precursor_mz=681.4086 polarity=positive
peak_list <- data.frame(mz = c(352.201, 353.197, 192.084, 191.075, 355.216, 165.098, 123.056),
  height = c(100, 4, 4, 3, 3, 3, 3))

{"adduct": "[2M+Na]+", "formula": "C19H27N3O2", "smiles": "CC(=O)N1CCC(NC(=O)NC2CCCCc3ccccc32)CC1", "instrument": "Bruker timsTOF Pro 2", "collision_energy": "60 eV", "ccs": "251.9"}
